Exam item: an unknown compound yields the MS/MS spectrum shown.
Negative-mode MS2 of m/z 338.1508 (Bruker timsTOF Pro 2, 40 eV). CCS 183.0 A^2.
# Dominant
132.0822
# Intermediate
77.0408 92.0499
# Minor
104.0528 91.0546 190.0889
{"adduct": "[M-H]-", "formula": "C19H21N3O3", "smiles": "O=C(NCCc1cccnc1)C1COCC(=O)N1Cc1ccccc1", "name": "4-benzyl-5-oxo-N-[2-(pyridin-3-yl)ethyl]morpholine-3-carboxamide"}
